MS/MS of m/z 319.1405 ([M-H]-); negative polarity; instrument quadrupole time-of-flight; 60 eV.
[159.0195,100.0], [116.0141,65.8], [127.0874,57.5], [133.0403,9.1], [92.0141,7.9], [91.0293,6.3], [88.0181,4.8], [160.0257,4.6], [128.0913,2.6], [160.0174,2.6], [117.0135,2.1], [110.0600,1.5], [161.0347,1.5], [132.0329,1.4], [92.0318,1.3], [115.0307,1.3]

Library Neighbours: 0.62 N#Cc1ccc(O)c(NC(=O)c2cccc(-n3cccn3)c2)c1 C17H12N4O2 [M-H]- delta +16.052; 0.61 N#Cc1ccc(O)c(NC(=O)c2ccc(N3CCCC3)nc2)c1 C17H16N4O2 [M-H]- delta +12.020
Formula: C15H20N4O4
Fragments: 159.0195 C8H3N2O2-, 127.0874 C6H11N2O-, 116.0141 C7H2NO-
Smiles: C(=O)(Nc1cccc(CC(=O)OC)n1)N1CCCC(C(N)=O)C1
Name: methyl 2-{6-[(3-carbamoylpiperidine-1-carbonyl)amino]pyridin-2-yl}acetate
